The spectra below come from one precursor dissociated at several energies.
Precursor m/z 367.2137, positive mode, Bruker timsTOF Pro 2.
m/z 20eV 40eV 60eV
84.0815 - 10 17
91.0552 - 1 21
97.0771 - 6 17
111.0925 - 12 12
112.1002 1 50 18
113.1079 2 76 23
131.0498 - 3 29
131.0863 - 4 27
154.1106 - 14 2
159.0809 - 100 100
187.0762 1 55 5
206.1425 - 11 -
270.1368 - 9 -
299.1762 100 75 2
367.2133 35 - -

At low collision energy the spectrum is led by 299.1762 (C18H23N2O2+); at high energy, 159.0809 (C11H11O+) takes over.
Question: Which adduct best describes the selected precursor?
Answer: [M+H]+
Question: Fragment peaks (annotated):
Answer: 299.1762 C18H23N2O2+; 187.0762 C12H11O2+; 159.0809 C11H11O+; 154.1106 C8H14N2O+; 131.0863 C10H11+; 131.0498 C9H7O+; 113.1079 C6H13N2+; 112.1002 C6H12N2+
Question: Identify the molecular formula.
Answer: C21H26N4O2
Question: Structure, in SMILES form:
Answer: CCc1oc2ccccc2c1CC(=O)N1CCN(CC)C(c2ncc[nH]2)C1
